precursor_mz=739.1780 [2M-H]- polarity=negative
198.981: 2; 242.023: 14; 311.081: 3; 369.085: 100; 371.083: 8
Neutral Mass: 370.0932
Formula: C16H19ClN2O6
Smiles: CN(CC(=O)O)CC1CN(C(=O)c2cc(Cl)c3c(c2)OCO3)CCO1
Name: 2-({[4-(7-chloro-1,3-dioxaindane-5-carbonyl)morpholin-2-yl]methyl}(methyl)amino)acetic acid
Instrument: Bruker timsTOF Pro 2
Collision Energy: 20/40/60 eV combined
Ccs: 250.1
